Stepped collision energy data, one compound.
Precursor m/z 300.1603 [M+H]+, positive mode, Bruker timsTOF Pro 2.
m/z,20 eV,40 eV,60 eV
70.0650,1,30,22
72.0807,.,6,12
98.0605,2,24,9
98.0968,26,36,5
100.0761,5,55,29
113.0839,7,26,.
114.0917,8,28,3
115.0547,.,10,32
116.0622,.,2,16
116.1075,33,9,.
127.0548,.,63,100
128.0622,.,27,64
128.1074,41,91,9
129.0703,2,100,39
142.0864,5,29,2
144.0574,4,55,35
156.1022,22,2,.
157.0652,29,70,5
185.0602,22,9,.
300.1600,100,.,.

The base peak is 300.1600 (C18H22NO3+) when the collision energy is low and 127.0548 (C10H7+) when it is high.
Question: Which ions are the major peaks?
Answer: 185.0602 C12H9O2+; 157.0652 C11H9O+; 156.1022 C8H14NO2+; 144.0574 C10H8O+; 142.0864 C7H12NO2+; 129.0703 C10H9+; 128.1074 C7H14NO+; 128.0622 C10H8+
Question: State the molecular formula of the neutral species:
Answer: C18H21NO3
Question: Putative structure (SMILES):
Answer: CC1CN(C(=O)COc2ccc3ccccc3c2)CC(C)O1
Question: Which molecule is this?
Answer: 1-(2,6-dimethylmorpholin-4-yl)-2-(naphthalen-2-yloxy)ethan-1-one
